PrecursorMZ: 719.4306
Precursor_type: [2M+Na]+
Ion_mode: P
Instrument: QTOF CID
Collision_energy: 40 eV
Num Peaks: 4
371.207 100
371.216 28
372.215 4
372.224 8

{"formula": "C23H28N2O", "precursor_ion": "C46H56N4NaO2+", "fragments": "371.207 C23H28N2NaO+"}
